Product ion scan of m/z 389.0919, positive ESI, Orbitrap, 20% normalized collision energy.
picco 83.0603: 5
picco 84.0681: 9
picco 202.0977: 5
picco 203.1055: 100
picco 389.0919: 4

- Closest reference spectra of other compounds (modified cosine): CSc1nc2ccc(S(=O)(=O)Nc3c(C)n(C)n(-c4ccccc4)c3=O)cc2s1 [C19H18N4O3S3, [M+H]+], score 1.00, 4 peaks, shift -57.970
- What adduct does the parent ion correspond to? [M+H]+
- Give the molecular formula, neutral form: C17H16N4O5S
- Note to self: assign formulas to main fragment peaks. 202.0977 C11H12N3O+, 84.0681 C4H8N2+, 83.0603 C4H7N2+
- Output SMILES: Cc1c(NS(=O)(=O)c2ccccc2[N+](=O)[O-])c(=O)n(-c2ccccc2)n1C
